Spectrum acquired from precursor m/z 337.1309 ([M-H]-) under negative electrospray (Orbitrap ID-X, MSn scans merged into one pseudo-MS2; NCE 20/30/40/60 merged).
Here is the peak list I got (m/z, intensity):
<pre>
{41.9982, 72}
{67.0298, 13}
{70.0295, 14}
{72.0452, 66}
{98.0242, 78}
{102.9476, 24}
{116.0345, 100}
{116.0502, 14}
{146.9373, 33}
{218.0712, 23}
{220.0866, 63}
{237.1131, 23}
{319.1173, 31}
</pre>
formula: C18H18N4O3
smiles: O=C(O)CCC(=O)N1CCc2[nH]cnc2C1c1cccc2[nH]ccc12
